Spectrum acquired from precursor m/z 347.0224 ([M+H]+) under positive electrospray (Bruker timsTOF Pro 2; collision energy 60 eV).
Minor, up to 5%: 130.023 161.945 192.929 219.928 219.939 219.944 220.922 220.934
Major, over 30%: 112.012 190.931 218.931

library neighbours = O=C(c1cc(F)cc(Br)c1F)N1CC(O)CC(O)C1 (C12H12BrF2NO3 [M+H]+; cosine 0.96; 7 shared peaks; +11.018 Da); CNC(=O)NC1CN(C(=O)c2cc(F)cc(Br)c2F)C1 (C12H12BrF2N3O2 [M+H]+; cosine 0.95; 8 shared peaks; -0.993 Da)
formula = C13H13BrF2N2O2
precursor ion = C13H14BrF2N2O2+
groups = amide; benzene ring; pyrrolidine; aryl fluoride; aryl bromide
smiles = CC1CN(C(=O)c2cc(F)c(F)cc2Br)CC1C(N)=O
